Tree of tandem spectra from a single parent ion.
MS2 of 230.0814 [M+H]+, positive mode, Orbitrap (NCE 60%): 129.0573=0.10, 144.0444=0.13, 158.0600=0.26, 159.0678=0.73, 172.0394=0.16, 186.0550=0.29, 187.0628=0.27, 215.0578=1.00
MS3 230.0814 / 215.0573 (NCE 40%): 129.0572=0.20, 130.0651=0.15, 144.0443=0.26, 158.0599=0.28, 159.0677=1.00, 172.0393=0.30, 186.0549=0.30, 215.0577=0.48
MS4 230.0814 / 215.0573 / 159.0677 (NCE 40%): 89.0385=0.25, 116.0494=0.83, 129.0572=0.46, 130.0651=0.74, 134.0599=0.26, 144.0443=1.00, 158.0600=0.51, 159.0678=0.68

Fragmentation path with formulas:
C13H12NO3+, minus CH3 gives C12H9NO3+, minus C2O2 gives C10H9NO+
Question: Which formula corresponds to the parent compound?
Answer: C13H11NO3
Question: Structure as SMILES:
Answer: COc1ccc2c(OC)c3ccoc3nc2c1
Question: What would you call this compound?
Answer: Evolitrine
Question: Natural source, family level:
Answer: Rutaceae
